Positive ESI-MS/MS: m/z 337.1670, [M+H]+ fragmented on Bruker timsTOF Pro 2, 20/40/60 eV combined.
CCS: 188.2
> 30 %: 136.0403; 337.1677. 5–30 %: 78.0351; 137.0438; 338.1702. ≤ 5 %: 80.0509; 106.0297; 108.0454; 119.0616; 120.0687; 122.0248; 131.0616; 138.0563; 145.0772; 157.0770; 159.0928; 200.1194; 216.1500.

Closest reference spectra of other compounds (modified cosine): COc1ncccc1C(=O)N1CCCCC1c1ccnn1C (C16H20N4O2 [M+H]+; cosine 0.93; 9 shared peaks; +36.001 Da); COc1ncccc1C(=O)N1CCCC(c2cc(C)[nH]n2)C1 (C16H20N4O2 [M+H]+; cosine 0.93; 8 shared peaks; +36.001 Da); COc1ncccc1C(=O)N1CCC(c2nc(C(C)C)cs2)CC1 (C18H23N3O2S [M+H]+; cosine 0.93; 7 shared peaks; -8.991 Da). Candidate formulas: C10H22FN8O2P (+2.9 ppm), C19H20N4O2 (+3.3 ppm), C18H24O6 (+7.2 ppm); 41 CHNOPSFCl formulas within 10 ppm. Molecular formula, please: C19H20N4O2. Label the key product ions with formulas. 145.0772 C9H9N2+, 136.0403 C7H6NO2+, 119.0616 C7H7N2+, 80.0509 C5H6N+, 78.0351 C5H4N+. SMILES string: COc1ncccc1C(=O)N1CCC(c2c[nH]c3ncccc23)CC1.
